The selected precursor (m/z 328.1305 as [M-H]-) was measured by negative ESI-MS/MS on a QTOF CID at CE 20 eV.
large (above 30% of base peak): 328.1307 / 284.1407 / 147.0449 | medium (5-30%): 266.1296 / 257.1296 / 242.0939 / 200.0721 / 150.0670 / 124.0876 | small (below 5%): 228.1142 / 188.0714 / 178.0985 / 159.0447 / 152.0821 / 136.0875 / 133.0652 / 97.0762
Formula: C17H19N3O4
Smiles: c1(NC(=O)C2COc3ccccc3C2)cnn(C(C)(C)C(=O)O)c1
